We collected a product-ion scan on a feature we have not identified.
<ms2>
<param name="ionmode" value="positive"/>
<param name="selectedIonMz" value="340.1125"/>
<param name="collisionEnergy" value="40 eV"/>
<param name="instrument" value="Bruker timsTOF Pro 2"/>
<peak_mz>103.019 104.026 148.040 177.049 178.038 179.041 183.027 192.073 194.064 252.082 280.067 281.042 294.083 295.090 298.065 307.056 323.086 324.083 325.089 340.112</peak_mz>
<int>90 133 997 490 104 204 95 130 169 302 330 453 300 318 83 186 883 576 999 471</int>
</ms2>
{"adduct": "[M+H]+", "neutral_mass": "339.1041", "neutral_losses": "CH3 (a methyl radical) to 325.089; H3N (ammonia) to 323.086", "formula": "C18H17N3O2S", "smiles": "CC(C)c1nc2ccc(NC(=O)c3ccc(C(N)=O)cc3)cc2s1"}
